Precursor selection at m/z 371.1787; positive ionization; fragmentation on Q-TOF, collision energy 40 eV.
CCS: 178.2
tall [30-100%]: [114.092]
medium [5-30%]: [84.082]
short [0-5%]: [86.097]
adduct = [M+H]+
candidate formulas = C18H24F2N2O4 (+2.7 ppm), C15H28F2N2O4S (-6.4 ppm), C16H32ClFN2S2 (+9.4 ppm); 74 CHNOPSFCl formulas within 10 ppm
formula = C18H24F2N2O4
fragments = 114.092 C6H12NO+, 84.082 C5H10N+
smiles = CCN1CCOCC1C(=O)N1CCOC(c2cccc(OC(F)F)c2)C1
